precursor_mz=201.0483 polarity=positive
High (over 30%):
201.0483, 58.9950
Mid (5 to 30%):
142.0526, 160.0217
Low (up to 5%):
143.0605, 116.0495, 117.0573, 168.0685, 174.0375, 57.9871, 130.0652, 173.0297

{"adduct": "[M+H]+", "candidate_formulas": "C5H7F3N2O3 (+0.7 ppm), C11H8N2S (+1.0 ppm), C6H11F2O3P (-1.8 ppm), C7H11ClF2O2 (-2.7 ppm); 7 CHNOPSFCl formulas within 5 ppm", "formula": "C11H8N2S", "class": "Organoheterocyclic compounds > Indoles and derivatives > Indoles", "name": "Camalexin", "smiles": "c1ccc2c(-c3nccs3)c[nH]c2c1", "main_family": "Brassicaceae", "instrument": "Orbitrap ID-X", "collision_energy": "NCE 20/60 merged"}
